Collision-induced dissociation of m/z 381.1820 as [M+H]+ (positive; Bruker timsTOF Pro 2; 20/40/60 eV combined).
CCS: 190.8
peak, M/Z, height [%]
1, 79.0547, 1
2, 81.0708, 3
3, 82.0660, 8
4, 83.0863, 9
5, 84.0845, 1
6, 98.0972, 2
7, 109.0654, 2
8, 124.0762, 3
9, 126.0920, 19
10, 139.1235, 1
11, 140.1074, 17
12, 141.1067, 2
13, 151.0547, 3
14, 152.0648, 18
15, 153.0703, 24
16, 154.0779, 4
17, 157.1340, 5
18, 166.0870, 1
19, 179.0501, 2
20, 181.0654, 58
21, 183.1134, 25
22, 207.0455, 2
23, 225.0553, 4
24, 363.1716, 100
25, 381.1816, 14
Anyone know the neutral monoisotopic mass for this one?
380.1736
Candidate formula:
C22H24N2O4
Determine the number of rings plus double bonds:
12
Structure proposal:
N(C)C(=O)CC1CCN(C(=O)c2ccccc2-c2ccccc2C(=O)O)CC1
